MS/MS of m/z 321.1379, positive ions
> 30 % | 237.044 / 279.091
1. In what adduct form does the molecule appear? [M+H]+
2. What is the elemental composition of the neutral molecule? C15H20N4O2S
3. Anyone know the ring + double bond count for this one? 8
4. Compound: 5-(2-isopropoxyanilino)-6-(propylsulfanyl)-1,2,4-triazin-3(2H)-one
5. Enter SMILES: CCCSc1n[nH]c(=O)nc1Nc1ccccc1OC(C)C
6. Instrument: Orbitrap ID-X
7. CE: NCE 30%
